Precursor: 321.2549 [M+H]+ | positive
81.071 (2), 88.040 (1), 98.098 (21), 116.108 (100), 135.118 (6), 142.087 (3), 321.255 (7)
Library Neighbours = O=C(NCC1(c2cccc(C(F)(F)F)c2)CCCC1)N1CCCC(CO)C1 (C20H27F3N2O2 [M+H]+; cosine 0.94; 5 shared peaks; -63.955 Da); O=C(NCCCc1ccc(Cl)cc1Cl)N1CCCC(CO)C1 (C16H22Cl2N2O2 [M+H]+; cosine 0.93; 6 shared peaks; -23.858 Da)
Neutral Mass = 320.2464
Candidate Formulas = C16H33FN2O3 (+0.3 ppm), C19H32N2O2 (+3.9 ppm), C16H36N2O2S (-6.6 ppm), C12H29FN8O (+8.7 ppm); 10 CHNOPSFCl formulas within 10 ppm
Formula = C19H32N2O2
Smiles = O=C(NCCC12CC3CC(CC(C3)C1)C2)N1CCCC(CO)C1
Instrument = Bruker timsTOF Pro 2
Collision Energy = 40 eV
